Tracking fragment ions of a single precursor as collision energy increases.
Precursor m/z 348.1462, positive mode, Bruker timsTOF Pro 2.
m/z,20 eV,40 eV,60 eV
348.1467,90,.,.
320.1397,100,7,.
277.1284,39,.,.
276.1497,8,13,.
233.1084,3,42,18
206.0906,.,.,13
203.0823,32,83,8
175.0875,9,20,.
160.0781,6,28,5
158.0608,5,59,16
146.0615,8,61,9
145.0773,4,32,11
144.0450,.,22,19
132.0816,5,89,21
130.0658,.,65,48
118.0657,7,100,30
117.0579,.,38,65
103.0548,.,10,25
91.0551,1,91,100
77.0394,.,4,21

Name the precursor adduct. [M+H]+
What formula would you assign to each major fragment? 158.0608 C10H8NO+, 146.0615 C9H8NO+, 145.0773 C9H9N2+, 144.0450 C9H6NO+, 132.0816 C9H10N+, 130.0658 C9H8N+, 118.0657 C8H8N+, 117.0579 C8H7N+
Give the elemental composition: C19H17N5O2
Translate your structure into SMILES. c1c(C(=O)N2CCNC(=O)c3ccccc32)nnn1-c1cccc(C)c1
Proper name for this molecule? 1-[1-(3-methylphenyl)-1H-1,2,3-triazole-4-carbonyl]-2,3,4,5-tetrahydro-1H-1,4-benzodiazepin-5-one
